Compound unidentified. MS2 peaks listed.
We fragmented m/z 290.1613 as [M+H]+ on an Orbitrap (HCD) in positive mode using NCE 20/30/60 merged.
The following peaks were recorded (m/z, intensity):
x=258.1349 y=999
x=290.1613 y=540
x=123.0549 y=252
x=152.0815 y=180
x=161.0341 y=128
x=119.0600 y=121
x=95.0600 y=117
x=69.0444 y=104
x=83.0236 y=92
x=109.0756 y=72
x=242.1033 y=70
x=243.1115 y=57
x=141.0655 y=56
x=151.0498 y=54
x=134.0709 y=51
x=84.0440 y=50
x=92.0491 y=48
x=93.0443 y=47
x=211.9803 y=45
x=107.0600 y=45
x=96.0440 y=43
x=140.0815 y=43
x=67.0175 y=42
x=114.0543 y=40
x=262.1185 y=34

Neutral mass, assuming [M+H]+: 290.1613 - 1.0073 = 289.1540 Da.
The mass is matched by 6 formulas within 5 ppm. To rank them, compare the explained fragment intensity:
C14H19N5O2 +0.5 ppm, 95%
C11H20FN5O3 -3.4 ppm, 82%
C14H27NOS2 +2.1 ppm, 45%
Fragment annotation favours C14H19N5O2, with a +0.5 ppm error and RDBE of 8.
Assign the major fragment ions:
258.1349 C13H16N5O+, loss of methanol (CH4O)
152.0815 C7H10N3O+, loss of C7H10N2O
123.0549 C6H7N2O+, loss of C8H13N3O
119.0600 C7H7N2+, loss of C7H13N3O2
95.0600 C5H7N2+, loss of C9H13N3O2
Fragment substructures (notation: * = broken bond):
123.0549 *c1nc(C)cc(OC)n1
95.0600 *c1cc(C)nc(*)n1
In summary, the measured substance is COc1cc(C)nc(N2CC(OC)(c3ccnn3C)C2)n1, of composition C14H19N5O2.
